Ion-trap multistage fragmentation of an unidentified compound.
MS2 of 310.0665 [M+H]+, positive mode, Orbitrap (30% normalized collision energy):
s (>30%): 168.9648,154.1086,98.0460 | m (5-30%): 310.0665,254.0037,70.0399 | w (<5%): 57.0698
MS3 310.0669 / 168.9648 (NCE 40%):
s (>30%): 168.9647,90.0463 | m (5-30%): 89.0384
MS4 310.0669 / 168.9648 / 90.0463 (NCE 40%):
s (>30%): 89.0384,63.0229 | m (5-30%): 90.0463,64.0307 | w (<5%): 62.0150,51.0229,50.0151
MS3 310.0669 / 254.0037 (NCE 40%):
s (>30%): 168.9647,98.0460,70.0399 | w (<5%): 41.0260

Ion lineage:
C12H17BrN5+, minus C5H11N5 gives C7H6Br+, minus Br gives C7H6+
C12H17BrN5+, minus C4H8 gives C8H9BrN5+
formula	C12H16BrN5
smiles	CCCCn1nnc(NCc2ccc(Br)cc2)n1
name	N-(4-bromobenzyl)-2-butyl-2H-tetrazol-5-amine
